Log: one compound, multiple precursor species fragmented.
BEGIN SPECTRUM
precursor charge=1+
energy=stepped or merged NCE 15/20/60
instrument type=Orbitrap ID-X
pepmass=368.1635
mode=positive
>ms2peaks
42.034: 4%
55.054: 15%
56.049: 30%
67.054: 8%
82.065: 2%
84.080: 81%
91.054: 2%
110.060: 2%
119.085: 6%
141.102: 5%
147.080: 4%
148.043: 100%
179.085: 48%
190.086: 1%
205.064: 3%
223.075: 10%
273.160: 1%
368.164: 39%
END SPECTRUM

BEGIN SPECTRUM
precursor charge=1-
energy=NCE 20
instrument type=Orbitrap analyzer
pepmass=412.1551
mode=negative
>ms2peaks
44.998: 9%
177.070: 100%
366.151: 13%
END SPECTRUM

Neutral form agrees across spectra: 367.1562 from 368.1635 as [M+H]+, 367.1569 from 412.1551 as [M+HCOO]-.
Identify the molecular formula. C17H25N3O4S
Key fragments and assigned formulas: from the [M+HCOO]- precursor, 366.151 C17H24N3O4S-; 177.070 C6H13N2O2S-
Structure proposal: CNS(=O)(=O)C1CCN(C(=O)NC2COc3c(C)cccc3C2)CC1
